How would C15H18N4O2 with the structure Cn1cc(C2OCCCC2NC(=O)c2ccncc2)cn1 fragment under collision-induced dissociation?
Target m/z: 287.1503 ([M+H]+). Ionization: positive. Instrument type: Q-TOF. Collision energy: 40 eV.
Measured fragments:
95.0607[100.0] C5H7N2+,165.1032[62.1] C9H13N2O+,106.0291[39.7] C6H4NO+,137.0715[35.5] C7H9N2O+,78.0344[23.6] C5H4N+
123.0560[20.2] C6H7N2O+,109.0765[18.6] C6H9N2+,121.0763[6.4] C7H9N2+,83.0615[5.3] C4H7N2+,174.1030[5.0] C10H12N3+
82.0656[4.7] C5H8N+,80.0499[4.2] C5H6N+,135.0924[4.0] C8H11N2+,163.0874[4.0] C9H11N2O+,79.0422[3.9] C5H5N+
105.0448[3.7] C6H5N2+,137.1095[3.7] C8H13N2+,138.0914[3.6] C8H12NO+,147.0917[3.2] C9H11N2+,109.0406[3.1] C5H5N2O+
